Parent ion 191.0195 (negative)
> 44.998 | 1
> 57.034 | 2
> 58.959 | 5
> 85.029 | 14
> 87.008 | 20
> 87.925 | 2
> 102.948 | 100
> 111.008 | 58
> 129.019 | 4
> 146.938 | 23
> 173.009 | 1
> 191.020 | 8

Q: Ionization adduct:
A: [M-H]-
Q: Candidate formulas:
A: C7H7ClF2N2 (+1.0 ppm), C6H8O7 (-1.2 ppm), C5H3F3N4O (+4.6 ppm)
Q: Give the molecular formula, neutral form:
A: C6H8O7
Q: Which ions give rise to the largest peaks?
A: 111.008 C5H3O3-, 87.008 C3H3O3-, 85.029 C4H5O2-
Q: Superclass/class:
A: Organic acids and derivatives > Carboxylic acids and derivatives > Tricarboxylic acids and derivatives
Q: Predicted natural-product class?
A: Fatty acids / Fatty Acids and Conjugates / Hydroxy fatty acids
Q: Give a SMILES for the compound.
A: O=C(O)CC(O)(CC(=O)O)C(=O)O
Q: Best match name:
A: citric acid
Q: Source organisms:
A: Caenorhabditis elegans, Aronia melanocarpa, Vaccinium macrocarpon, Punica granatum and others
Q: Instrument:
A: Orbitrap ID-X
Q: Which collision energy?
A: NCE 20
